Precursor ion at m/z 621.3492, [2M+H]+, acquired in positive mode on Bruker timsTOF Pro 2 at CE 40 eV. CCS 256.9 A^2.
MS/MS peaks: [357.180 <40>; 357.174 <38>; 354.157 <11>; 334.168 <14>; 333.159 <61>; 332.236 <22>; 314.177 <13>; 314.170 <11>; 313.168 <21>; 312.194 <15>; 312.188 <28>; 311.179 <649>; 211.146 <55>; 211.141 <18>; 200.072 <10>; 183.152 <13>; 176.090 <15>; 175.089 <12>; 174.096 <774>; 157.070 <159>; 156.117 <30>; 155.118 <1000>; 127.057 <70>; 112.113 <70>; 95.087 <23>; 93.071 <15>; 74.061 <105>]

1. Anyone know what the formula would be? C16H26N2O2S
2. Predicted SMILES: O=C(NCC1CC=CCC1)NC1CCOC2(CCSC2)C1
